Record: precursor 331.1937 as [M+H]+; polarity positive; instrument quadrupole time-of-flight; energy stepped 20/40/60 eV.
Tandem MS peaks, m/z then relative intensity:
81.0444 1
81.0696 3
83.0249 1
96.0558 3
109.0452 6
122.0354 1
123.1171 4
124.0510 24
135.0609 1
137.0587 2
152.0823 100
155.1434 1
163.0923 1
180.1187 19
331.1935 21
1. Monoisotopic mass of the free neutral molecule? 330.1856
2. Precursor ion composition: C18H24FN4O+
3. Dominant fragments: 180.1187 C11H15FN+; 152.0823 C7H10N3O+; 124.0510 C5H6N3O+; 109.0452 C7H6F+; 96.0558 C4H6N3+
4. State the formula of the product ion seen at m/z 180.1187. C11H15FN+
5. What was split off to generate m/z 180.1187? C7H9N3O
6. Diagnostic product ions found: 109.0452 = fluorobenzyl
7. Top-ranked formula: C18H23FN4O
8. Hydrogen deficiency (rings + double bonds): 9
9. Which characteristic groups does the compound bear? urea, benzene ring, pyrrolidine, pyrazole, aryl fluoride
10. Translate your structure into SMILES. CCc1cc(NC(=O)N2CCC(Cc3ccc(F)cc3)C2)n(C)n1
